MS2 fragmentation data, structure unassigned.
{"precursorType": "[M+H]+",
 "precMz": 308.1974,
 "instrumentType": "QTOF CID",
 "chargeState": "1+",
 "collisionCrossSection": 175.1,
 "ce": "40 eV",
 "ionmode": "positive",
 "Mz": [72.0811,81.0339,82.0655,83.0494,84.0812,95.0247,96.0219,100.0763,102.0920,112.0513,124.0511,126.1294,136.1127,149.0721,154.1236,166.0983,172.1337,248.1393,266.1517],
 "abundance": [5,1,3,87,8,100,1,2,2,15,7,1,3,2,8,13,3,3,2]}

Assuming [M+H]+, what neutral mass results? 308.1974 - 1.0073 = 307.1901 Da.
10 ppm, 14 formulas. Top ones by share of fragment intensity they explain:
C9H25N9OS -0.5 ppm, 52%
C16H25N3O3 +1.7 ppm, 100%
C10H26N7O2P +5.1 ppm, 54%
C9H22FN9O2 +6.8 ppm, 54%
C14H24F3N3O +9.7 ppm, 51%
On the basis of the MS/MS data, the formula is C16H25N3O3 (+1.7 ppm; 6 rings and double bonds).
Here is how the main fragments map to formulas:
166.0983 C8H12N3O+, loss of C8H14O2
154.1236 C9H16NO+, loss of C7H10N2O2
95.0247 C4H3N2O+, loss of C12H23NO2
84.0812 C5H10N+, loss of C11H16N2O3
83.0494 C5H7O+, loss of C11H19N3O2
Fragment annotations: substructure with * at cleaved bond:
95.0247 *C(=O)c1ccnn1*
83.0494 *CC1(*)CCOC1
Match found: C16H25N3O3 / CCC1CN(C(=O)c2ccnn2C(C)C)CC2(CCOC2)O1
Note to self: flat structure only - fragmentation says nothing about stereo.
